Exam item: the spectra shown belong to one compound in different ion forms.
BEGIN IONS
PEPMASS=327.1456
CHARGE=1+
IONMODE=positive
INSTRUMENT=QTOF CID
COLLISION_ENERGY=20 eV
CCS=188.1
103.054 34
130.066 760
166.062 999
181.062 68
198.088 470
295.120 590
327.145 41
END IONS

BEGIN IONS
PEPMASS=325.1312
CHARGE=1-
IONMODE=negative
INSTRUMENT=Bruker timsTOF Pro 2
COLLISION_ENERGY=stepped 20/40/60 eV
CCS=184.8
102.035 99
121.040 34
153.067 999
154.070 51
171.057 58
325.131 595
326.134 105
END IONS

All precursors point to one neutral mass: 326.1383 from 327.1456 as [M+H]+, 326.1385 from 325.1312 as [M-H]-.
{"formula": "C17H18N4O3", "fragments": "from the [M-H]- precursor, 171.057 C10H7N2O-, 153.067 C7H9N2O2-, 121.040 C6H5N2O-, 102.035 C7H4N-", "name": "N-[1-(4-cyanophenyl)ethyl]-1-(2-methoxyethyl)-6-oxo-1,6-dihydropyridazine-3-carboxamide", "smiles": "COCCn1nc(C(=O)NC(C)c2ccc(C#N)cc2)ccc1=O"}
